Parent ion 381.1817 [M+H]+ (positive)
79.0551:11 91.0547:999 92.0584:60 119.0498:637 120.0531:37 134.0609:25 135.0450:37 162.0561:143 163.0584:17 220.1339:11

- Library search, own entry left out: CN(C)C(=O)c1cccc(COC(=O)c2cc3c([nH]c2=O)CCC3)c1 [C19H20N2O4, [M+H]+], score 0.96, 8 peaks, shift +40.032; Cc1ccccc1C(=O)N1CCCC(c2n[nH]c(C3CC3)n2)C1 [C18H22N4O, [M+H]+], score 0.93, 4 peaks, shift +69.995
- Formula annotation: C22H24N2O4
- Main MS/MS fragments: 162.0561 C9H8NO2+; 135.0450 C8H7O2+; 119.0498 C8H7O+; 91.0547 C7H7+
- Rings/DBs: 12
- Can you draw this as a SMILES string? O=C(OCc1cccc(C(=O)N2CCCCC2)c1)c1cc2c([nH]c1=O)CCC2
- Instrument: Bruker timsTOF Pro 2
- Energy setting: 60 eV
- Collision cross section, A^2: 194.4
